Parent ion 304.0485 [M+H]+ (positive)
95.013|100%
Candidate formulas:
C14H10ClN3O3 (+0.5 ppm), C11H17Cl2F2NS (-4.8 ppm), C11H9F3N3O2P (+9.2 ppm), C10H16Cl2FNO4 (-9.3 ppm); 58 CHNOPSFCl formulas within 10 ppm
Chemical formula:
C14H10ClN3O3
Note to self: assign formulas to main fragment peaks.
95.013 C5H3O2+
Any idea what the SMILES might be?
O=C(NCc1nc(-c2ccccc2Cl)no1)c1ccco1
Which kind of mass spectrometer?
Bruker timsTOF Pro 2
Which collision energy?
60 eV
Collision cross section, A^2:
162.2
